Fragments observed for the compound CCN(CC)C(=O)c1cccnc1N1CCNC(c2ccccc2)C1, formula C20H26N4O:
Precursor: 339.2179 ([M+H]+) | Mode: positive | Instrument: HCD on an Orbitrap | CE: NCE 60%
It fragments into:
44.0495 9
91.0542 12
105.0698 15
119.0604 7
132.0808 9
144.0808 18
147.0553 21
149.0709 12
161.0710 11
195.0918 7
223.0868 100
237.1025 9
248.1184 6
249.1024 57
266.1291 23
